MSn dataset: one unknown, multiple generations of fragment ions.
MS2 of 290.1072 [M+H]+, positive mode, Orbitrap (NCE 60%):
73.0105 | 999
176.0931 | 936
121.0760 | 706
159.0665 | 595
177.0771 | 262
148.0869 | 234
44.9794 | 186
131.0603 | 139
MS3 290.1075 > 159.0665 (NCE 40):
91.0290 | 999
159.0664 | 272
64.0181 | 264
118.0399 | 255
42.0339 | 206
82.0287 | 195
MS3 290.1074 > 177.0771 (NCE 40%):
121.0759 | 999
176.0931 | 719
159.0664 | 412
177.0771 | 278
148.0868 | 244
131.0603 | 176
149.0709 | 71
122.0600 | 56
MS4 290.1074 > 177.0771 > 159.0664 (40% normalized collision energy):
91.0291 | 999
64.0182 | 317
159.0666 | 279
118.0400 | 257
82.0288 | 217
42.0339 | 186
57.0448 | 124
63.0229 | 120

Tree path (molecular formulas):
C13H16N5OS+ -(C5H9NOS)-> C8H7N4+
{"formula": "C13H15N5OS", "smiles": "Cc1nc(-c2ccnc(NC(=O)CC3CSC3)c2)n[nH]1"}
